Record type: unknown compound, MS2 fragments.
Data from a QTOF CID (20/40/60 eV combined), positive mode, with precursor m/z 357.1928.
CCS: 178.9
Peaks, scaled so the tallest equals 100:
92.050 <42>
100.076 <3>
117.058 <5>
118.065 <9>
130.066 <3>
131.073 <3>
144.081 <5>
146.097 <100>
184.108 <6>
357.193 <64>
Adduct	[M+H]+
Neutral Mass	356.1848
Fragments	184.108 C8H14N3O2+; 146.097 C10H12N+; 144.081 C10H10N+; 118.065 C8H8N+; 92.050 C6H6N+
Formula	C19H24N4O3
Rdbe	10
Smiles	Cc1nnc(C2CN(C(=O)C3(c4cccnc4)CCCC3)CC(C)O2)o1
